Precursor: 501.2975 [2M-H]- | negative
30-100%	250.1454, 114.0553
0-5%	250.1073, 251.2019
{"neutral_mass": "251.1521", "formula": "C14H21NO3", "precursor_ion": "C28H41N2O6-", "smiles": "CC1CCC(=CC(=O)N2CCC(C(=O)O)C2)CC1", "name": "1-[2-(4-methylcyclohexylidene)acetyl]pyrrolidine-3-carboxylic acid", "instrument": "Bruker timsTOF Pro 2", "collision_energy": "stepped 20/40/60 eV", "ccs": "229.0"}
